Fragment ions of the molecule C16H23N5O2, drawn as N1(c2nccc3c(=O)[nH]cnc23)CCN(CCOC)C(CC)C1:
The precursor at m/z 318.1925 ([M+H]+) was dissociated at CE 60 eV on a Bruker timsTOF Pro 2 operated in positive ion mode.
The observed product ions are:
m/e, Relative %, label
78.0343, 8, 
91.0296, 9, 
93.0452, 11, 
105.0454, 9, 
117.0449, 14, 
119.0245, 81, 
119.0545, 11, 
120.0562, 13, C6H6N3+
134.0701, 10, 
144.0562, 8, 
146.0354, 55, C7H4N3O+
148.0509, 53, C7H6N3O+
162.0665, 71, 
163.0624, 49, C7H7N4O+
172.0507, 12, C9H6N3O+
175.0620, 43, C8H7N4O+
187.0620, 44, C9H7N4O+
189.0774, 100, C9H9N4O+
213.0775, 37, C11H9N4O+
227.0928, 13, C12H11N4O+
CCS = 177.3
